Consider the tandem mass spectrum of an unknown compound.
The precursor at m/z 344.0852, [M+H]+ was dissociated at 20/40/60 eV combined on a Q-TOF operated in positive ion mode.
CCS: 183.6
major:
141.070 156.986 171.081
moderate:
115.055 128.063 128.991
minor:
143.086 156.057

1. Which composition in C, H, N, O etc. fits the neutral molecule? C19H15ClFNO2
2. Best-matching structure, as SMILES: COc1ccc2ccccc2c1CNC(=O)c1ccc(F)cc1Cl
